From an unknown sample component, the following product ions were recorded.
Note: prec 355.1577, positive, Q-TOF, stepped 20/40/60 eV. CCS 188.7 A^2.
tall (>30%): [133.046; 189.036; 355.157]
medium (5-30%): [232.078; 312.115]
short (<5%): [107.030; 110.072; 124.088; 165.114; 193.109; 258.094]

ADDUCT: [M+H]+
NEUTRAL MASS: 354.1492
PRECURSOR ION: C19H20FN4O2+
FRAGMENTS: 312.115 C17H15FN3O2+; 232.078 C13H11FNO2+; 189.036 C11H6FO2+; 133.046 C9H6F+
FORMULA: C19H19FN4O2
RDBE: 12
GROUPS: amide; aniline nitrogen; benzene ring; piperazine; furan; pyrazole; aryl fluoride
SMILES: C1CN(C(=O)c2ccc(-c3ccccc3F)o2)CCN1c1cnn(C)c1
